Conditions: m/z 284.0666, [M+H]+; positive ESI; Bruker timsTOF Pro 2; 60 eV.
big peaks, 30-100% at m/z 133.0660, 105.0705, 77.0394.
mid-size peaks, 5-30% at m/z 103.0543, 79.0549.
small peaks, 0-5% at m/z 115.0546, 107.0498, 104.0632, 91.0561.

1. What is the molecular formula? C12H11F2N3OS
2. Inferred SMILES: FC(F)c1nnc(NCc2ccc3c(c2)CCO3)s1
